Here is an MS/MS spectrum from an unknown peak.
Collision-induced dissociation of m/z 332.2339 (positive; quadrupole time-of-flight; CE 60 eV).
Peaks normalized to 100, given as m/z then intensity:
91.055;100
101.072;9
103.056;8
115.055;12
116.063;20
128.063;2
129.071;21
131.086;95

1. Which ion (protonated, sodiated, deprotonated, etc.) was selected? [M+H]+
2. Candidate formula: C19H29N3O2
3. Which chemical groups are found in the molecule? amide, tertiary amine, benzene ring
4. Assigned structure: CN(CC(=O)NC1CCCc2ccccc21)CC(=O)NC(C)(C)C
